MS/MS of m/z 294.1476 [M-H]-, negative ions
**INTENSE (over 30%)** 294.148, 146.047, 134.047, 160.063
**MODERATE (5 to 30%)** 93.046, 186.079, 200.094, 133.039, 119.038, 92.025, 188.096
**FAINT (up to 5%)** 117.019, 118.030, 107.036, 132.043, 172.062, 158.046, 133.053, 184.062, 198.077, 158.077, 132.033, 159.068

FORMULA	C15H17N7
FRAGMENTS	200.094 C10H10N5-; 186.079 C9H8N5-; 160.063 C7H6N5-; 146.047 C6H4N5-; 134.047 C5H4N5-; 133.039 C5H3N5-; 119.038 C5H3N4-; 93.046 C5H5N2-
GROUPS	pyridine, pyrrolidine, imidazole, pyrimidine
SMILES	c1ccc(NCC2CCN(c3ncnc4nc[nH]c34)C2)nc1
INSTRUMENT	Bruker timsTOF Pro 2
COLLISION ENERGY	40 eV
CCS	169.8
